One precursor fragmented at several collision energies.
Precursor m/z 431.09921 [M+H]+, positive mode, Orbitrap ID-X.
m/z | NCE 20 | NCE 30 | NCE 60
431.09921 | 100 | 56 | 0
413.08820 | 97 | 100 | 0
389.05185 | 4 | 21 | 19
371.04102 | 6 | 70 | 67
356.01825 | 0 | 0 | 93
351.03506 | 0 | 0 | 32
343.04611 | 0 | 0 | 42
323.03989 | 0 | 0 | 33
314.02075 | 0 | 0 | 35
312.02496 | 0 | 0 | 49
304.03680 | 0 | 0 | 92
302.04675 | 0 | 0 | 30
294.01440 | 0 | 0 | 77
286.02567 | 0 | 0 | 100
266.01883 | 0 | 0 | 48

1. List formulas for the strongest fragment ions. 413.08820 C17H16F3N4O3S+
2. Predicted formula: C17H17F3N4O4S
3. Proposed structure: Cc1[nH]nc(C(F)(F)F)c1Cc1sc2c(c1C(=O)O)c(=O)n(C)c(=O)n2C(C)C
